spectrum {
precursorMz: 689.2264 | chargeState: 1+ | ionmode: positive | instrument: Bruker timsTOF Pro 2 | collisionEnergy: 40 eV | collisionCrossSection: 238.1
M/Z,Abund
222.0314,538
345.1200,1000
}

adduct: [2M+H]+
neutral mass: 344.1103
formula: C16H19ClF2N2O2
fragments: 222.0314 C11H9ClNO2+
smiles: CCCN(CC(F)F)C(=O)c1cc(N2CCCC2=O)ccc1Cl
